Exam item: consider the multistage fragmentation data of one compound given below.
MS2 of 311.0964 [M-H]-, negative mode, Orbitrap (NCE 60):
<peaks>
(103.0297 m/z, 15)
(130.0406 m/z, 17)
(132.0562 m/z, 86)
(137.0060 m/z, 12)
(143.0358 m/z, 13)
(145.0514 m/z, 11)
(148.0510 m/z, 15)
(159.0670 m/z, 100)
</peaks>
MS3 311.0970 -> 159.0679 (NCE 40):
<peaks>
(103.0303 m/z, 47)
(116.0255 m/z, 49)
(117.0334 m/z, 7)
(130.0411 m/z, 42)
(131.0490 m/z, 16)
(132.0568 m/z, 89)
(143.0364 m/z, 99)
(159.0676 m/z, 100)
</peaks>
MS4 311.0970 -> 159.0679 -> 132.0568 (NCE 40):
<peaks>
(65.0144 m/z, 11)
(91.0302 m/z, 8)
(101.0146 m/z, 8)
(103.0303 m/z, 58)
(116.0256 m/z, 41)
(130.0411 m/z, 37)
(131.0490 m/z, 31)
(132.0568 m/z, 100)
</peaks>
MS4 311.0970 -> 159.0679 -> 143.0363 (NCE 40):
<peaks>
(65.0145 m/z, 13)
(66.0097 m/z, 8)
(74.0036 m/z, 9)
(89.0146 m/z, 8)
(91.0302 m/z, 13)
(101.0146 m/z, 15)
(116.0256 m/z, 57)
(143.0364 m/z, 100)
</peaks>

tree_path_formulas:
C16H15N4OS- -(C8H8OS)-> C8H7N4- -(CHN)-> C7H6N3-
C16H15N4OS- -(C8H8OS)-> C8H7N4- -(CH4)-> C7H3N4-
Chemical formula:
C16H16N4OS
Proposed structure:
CSc1ccc(C(O)CNc2ncnc3ncccc23)cc1
